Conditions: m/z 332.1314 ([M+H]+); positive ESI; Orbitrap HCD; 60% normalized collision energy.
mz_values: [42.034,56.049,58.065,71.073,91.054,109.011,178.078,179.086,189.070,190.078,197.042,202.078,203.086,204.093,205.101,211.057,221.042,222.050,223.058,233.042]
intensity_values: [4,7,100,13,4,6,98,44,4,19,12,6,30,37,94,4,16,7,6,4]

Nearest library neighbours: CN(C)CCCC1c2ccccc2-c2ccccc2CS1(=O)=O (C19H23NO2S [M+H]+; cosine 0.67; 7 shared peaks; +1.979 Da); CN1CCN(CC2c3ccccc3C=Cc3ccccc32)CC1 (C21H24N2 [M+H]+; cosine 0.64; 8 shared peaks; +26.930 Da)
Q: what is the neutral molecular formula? C18H21NO3S
Major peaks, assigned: 205.101 C16H13+; 204.093 C16H12+; 179.086 C14H11+; 178.078 C14H10+; 58.065 C3H8N+
Give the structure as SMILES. c1ccc2c(c1)C(O)c1ccccc1C(CCN(C)C)S2(=O)=O
Identify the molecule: 6-[2-(dimethylamino)ethyl]-6,11-dihydrodibenzo[b,e]thiepin-11-ol 5,5-dioxide
